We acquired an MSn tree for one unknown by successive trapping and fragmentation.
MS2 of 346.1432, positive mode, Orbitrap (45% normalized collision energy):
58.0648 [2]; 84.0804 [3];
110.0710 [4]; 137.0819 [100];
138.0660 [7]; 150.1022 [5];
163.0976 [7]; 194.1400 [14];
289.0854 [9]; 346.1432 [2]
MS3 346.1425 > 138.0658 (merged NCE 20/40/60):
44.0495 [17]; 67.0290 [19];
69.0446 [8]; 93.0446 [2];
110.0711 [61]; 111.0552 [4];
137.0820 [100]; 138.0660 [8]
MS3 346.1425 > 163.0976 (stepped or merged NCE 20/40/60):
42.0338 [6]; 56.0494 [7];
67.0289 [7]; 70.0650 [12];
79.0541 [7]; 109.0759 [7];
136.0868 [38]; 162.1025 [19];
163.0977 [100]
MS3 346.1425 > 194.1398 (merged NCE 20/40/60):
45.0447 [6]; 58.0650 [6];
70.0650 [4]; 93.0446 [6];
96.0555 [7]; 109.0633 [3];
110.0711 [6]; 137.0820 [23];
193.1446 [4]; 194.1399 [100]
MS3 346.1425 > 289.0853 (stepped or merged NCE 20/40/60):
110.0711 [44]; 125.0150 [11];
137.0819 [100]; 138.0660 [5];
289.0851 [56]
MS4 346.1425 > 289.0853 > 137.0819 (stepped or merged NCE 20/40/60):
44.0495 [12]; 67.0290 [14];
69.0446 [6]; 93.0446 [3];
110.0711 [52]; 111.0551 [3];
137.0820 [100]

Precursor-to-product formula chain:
C17H21ClN5O+ -(C11H13ClN2)-> C6H8N3O+
C17H21ClN5O+ -(C9H10ClNO)-> C8H11N4+
C17H21ClN5O+ -(C8H5ClO)-> C9H16N5+
C17H21ClN5O+ -(C3H7N)-> C14H14ClN4O+ -(C8H5ClO)-> C6H9N4+
Which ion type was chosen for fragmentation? [M+H]+. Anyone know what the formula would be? C17H20ClN5O. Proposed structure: CN1CCN(c2cc(NC(=O)Cc3ccc(Cl)cc3)ncn2)CC1.
